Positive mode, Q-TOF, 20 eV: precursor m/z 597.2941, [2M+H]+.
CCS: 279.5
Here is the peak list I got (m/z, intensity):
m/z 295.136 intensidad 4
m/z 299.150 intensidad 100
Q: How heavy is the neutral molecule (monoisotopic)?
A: 298.1430
Q: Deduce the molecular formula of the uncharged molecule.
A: C16H18N4O2
Q: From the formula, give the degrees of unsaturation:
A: 10
